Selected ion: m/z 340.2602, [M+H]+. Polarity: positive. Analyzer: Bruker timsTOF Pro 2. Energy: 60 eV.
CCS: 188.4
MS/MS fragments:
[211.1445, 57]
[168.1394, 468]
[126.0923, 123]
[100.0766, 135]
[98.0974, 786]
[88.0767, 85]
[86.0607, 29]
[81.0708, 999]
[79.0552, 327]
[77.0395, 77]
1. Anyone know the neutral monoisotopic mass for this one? 339.2522
2. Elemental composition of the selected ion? C18H34N3O3+
3. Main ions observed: 168.1394 C10H18NO+; 98.0974 C6H12N+; 81.0708 C6H9+
4. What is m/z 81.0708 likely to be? C6H9+
5. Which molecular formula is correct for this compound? C18H33N3O3
6. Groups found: methoxy; tertiary amine; urea; morpholine
7. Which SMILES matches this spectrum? COC1CCC(NC(=O)NC2CCCCC2N2CCOCC2)CC1
